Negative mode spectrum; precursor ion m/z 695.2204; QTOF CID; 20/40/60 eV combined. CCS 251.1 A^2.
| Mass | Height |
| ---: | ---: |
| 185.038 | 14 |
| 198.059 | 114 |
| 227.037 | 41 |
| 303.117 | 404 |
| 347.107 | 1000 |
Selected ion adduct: [2M-H]-. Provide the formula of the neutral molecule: C17H20N2O4S. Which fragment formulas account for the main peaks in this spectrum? 347.107 C17H19N2O4S-; 198.059 C9H12NO2S-. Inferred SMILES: Cc1ccnc(CNS(=O)(=O)c2cc(C(=O)O)ccc2C(C)C)c1.
